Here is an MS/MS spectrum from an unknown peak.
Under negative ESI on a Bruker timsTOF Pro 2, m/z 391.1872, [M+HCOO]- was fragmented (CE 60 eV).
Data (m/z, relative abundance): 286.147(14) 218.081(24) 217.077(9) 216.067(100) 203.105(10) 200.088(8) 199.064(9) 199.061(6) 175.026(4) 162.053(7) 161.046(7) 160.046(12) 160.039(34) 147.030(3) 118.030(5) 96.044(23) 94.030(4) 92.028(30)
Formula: C19H26N2O4
Smiles: NC(=O)CC1(O)CCCN(C(=O)c2cccc(OC3CCCC3)c2)C1
